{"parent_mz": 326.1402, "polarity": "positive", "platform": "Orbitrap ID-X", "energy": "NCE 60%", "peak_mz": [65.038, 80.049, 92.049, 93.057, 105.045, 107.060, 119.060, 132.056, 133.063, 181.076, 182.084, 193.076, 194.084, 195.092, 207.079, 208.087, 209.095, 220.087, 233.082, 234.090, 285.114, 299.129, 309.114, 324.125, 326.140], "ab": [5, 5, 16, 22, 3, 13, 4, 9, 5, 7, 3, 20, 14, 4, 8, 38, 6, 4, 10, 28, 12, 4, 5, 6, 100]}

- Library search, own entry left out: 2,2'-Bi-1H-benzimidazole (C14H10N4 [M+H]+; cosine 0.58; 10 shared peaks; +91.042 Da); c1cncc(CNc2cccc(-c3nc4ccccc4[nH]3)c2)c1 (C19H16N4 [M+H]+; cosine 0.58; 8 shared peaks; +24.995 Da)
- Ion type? [M+H]+
- Monoisotopic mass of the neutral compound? 325.1327
- Formula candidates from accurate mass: C20H15N5 (+0.5 ppm), C16H20FNO5 (+1.1 ppm), C14H22F3NO2S (+1.8 ppm), C9H17F6N5O (-2.5 ppm); 19 CHNOPSFCl formulas within 5 ppm
- Formula: C20H15N5
- Fragment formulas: 209.095 C13H11N3+; 208.087 C13H10N3+; 207.079 C13H9N3+; 194.084 C13H10N2+; 193.076 C13H9N2+; 132.056 C7H6N3+; 93.057 C6H7N+; 92.049 C6H6N+
- Detected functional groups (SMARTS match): aniline nitrogen; benzene ring; imidazole
- Propose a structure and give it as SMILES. c1cc(Nc2nc3ccccc3[nH]2)cc(-c2nc3ccccc3[nH]2)c1
